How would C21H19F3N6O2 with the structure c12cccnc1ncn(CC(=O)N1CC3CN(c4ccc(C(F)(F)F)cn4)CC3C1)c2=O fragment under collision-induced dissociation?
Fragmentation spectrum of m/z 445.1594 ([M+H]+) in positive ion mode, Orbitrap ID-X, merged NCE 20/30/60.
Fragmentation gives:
INTENSE (above 30% of base peak):
178.0609 / 425.1529
MODERATE (5-30%):
128.0304 / 148.0503 / 160.0503 / 188.0454 / 238.1150 / 445.1589
FAINT (below 5%):
130.0398 / 131.0237 / 207.0728 / 267.0678
